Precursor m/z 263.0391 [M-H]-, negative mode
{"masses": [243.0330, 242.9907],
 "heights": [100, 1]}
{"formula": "C13H10ClFN2O", "fragments": "243.0330 C13H8ClN2O-", "smiles": "c1ccc(Cl)c(F)c1NC(=O)c1ccc(C)nc1", "instrument": "Bruker timsTOF Pro 2", "collision_energy": "20 eV", "ccs": "166.3"}
